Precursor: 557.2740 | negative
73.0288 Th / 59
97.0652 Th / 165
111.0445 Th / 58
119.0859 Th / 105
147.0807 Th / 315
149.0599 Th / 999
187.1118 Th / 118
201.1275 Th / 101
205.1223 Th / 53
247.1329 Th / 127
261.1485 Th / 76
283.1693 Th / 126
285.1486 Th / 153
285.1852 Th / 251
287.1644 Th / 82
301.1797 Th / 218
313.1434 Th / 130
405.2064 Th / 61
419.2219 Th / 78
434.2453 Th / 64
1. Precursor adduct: [M+HCOO]-
2. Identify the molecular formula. C30H40O7
3. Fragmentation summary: 313.1434 C19H21O4-; 301.1797 C19H25O3-; 285.1852 C19H25O2-; 285.1486 C18H21O3-; 247.1329 C15H19O3-; 149.0599 C9H9O2-; 147.0807 C10H11O-; 97.0652 C6H9O-
4. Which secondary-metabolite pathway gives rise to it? Terpenoids / Triterpenoids / Lanostane, Tirucallane and Euphane triterpenoids
5. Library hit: Ganoderenic Acid D
6. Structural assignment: CC(=CC(=O)CC(C)C(=O)O)C1CC(=O)C2(C)C3=C(C(=O)CC12C)C1(C)CCC(=O)C(C)(C)C1CC3O
7. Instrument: Orbitrap ID-X
8. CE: NCE 60
